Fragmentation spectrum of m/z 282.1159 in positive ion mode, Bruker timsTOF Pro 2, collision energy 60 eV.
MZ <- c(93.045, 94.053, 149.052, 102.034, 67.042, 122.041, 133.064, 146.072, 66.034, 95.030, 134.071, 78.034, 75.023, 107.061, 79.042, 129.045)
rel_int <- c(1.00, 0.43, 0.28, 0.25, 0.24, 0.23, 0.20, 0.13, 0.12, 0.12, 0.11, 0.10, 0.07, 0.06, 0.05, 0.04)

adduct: [M+H]+
formula: C15H12FN5
smiles: N#Cc1c(F)cccc1NCCc1nnc2ccccn12
name: 2-fluoro-6-[(2-{[1,2,4]triazolo[4,3-a]pyridin-3-yl}ethyl)amino]benzonitrile
